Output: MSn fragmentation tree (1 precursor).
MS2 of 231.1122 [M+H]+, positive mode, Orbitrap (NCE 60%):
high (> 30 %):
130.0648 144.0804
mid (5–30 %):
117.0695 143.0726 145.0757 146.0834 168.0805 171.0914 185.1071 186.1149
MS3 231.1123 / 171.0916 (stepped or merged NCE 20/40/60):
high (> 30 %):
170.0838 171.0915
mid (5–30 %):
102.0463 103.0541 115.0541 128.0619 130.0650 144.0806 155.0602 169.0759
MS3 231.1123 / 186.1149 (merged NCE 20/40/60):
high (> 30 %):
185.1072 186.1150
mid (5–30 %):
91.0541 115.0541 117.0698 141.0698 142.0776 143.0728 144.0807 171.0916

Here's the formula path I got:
C13H15N2O2+, minus C2H4O2 gives C11H11N2+
C13H15N2O2+, minus CHO2 gives C12H14N2+
FORMULA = C13H14N2O2
SMILES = Cc1cc(C)n(-c2ccc(CC(=O)O)cc2)n1
